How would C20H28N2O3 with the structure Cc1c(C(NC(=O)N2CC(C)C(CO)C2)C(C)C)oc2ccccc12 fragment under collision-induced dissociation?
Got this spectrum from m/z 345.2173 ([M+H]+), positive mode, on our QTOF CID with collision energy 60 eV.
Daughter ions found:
ABUNDANT, > 30 %: [145.065 [C10H9O+] 172.089 [C12H12O+]]
LESS ABUNDANT, 5–30 %: [77.039 [C6H5+] 79.054 [C6H7+] 81.070 [C6H9+] 91.054 [C7H7+] 107.049 [C7H7O+] 115.055 [C9H7+] 117.070 [C9H9+] 127.055 [C10H7+] 129.070 [C10H9+] 131.050 [C9H7O+] 131.086 157.065 158.073 159.081 171.081 [C12H11O+] 187.112 [C13H15O+]]
LOW ABUNDANCE, ≤ 5 %: [128.062 [C10H8+] 144.057 [C10H8O+]]
